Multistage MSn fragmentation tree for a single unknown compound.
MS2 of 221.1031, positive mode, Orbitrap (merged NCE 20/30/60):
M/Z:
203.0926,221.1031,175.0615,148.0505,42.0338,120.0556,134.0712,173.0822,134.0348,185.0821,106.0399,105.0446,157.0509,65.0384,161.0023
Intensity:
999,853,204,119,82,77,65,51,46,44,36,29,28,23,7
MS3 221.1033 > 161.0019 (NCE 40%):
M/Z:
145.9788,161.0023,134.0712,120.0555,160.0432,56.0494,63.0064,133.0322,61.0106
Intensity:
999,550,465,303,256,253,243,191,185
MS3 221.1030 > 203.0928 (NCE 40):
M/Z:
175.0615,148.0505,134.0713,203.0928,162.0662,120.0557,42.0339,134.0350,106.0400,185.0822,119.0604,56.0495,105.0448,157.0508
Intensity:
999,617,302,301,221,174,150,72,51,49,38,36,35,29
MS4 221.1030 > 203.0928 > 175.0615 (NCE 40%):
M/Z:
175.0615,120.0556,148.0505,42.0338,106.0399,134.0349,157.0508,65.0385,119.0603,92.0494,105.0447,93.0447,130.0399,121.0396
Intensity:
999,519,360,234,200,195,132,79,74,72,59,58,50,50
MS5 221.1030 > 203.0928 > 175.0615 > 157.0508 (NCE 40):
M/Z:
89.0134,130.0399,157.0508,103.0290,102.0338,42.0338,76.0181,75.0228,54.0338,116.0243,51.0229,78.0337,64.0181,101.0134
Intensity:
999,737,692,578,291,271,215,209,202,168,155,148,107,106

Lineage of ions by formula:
C10H13N4O2+ -(H2O)-> C10H11N4O+ -(C2H4)-> C8H7N4O+ -(H2O)-> C8H5N4+
ADDUCT	[M+H]+
FORMULA	C10H12N4O2
SMILES	CCn1cc(-c2nn(C)cc2C(=O)O)cn1
